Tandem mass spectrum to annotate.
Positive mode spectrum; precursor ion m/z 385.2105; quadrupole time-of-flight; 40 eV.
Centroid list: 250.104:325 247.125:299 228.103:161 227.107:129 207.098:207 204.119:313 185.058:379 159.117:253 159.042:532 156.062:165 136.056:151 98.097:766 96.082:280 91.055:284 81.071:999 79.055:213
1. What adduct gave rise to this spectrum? [M+H]+
2. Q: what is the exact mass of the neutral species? 384.2025
3. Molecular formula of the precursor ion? C20H28F3N2O2+
4. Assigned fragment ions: 204.119 C13H15FN+, 185.058 C10H8F3+, 159.042 C8H6F3+, 98.097 C6H12N+, 81.071 C6H9+
5. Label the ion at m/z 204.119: C13H15FN+
6. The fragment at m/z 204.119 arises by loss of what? C7H13F2NO2
7. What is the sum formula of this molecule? C20H27F3N2O2
8. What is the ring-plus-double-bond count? 7
9. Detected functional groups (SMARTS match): alcohol; urea; benzene ring; trifluoromethyl
10. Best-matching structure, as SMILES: O=C(NCC1(c2cccc(C(F)(F)F)c2)CCCC1)NC1CCC(O)CC1
